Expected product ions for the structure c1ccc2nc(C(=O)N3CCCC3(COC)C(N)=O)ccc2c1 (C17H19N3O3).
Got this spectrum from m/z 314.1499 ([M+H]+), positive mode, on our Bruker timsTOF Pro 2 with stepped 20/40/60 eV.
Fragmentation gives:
{"data": [[101.039,4],[128.051,100,"C9H6N+"],[156.045,5,"C10H6NO+"],[209.108,7,"C14H13N2+"],[241.134,7,"C15H17N2O+"],[269.130,83,"C16H17N2O2+"],[282.125,6,"C16H16N3O2+"],[297.124,2,"C17H17N2O3+"]]}
